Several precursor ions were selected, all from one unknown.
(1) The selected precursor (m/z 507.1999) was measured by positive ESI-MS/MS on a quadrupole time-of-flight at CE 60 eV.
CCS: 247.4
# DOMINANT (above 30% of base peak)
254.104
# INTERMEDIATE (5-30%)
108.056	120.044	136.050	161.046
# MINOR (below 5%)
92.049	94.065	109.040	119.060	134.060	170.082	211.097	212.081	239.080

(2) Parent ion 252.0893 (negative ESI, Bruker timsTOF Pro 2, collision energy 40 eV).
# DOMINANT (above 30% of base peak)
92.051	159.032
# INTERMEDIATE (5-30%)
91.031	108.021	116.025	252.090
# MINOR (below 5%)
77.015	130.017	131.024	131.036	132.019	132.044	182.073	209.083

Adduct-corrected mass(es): 253.0963 from 507.1999 as [2M+H]+; 253.0966 from 252.0893 as [M-H]-.
{"formula": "C13H11N5O", "fragments": "from the [2M+H]+ precursor, 254.104 C13H12N5O+; 161.046 C7H5N4O+; 120.044 C7H6NO+", "smiles": "Cc1cncc(C(=O)Nc2ccc3nncn3c2)c1"}
